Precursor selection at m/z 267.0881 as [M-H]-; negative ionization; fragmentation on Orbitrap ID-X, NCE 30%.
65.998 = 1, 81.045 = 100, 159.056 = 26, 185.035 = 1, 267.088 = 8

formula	C14H12N4O2
smiles	Cc1[nH]ncc1C(=O)Nc1cccc(-c2cnco2)c1
